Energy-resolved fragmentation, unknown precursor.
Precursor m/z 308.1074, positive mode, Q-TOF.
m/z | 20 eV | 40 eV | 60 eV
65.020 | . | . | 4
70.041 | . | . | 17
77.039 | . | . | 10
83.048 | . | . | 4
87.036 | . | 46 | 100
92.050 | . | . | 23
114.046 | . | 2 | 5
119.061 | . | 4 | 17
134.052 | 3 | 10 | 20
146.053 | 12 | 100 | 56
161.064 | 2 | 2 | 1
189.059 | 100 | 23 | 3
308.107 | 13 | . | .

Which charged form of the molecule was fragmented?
[M+H]+
What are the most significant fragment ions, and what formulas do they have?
146.053 C5H6F2N3+, 134.052 C4H6F2N3+, 70.041 C2H4N3+
Empirical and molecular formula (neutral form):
C12H11F2N7O
Structure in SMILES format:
O=c1n(Cc2ncnn2CC(F)F)nnn1-c1ccccc1
